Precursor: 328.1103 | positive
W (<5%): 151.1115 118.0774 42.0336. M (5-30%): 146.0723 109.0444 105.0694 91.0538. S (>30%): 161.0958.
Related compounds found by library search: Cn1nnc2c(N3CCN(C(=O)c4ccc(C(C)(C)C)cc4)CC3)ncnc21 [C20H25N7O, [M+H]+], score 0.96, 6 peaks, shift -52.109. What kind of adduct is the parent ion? [M+H]+. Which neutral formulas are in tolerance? C10H20ClFN5O2P (+0.9 ppm), C18H18NO3P (+1.8 ppm), C16H19ClFNO3 (-2.2 ppm), C17H17N3O2S (-3.4 ppm), C9H15F6N3O3 (+3.9 ppm); 30 CHNOPSFCl formulas within 5 ppm. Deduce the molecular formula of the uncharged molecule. C17H17N3O2S. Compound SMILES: C(C)(C)(C)c1ccc(C(=O)Nc2nnc(-c3ccco3)s2)cc1. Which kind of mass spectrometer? Orbitrap ID-X. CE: NCE 60.
